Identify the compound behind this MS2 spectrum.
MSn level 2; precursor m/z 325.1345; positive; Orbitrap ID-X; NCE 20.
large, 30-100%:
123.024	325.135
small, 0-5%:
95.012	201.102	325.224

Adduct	[M+H]+
Formula	C19H17FN2O2
Smiles	O=C(c1ccc(F)cc1)N1CCC(c2nc3ccccc3o2)CC1
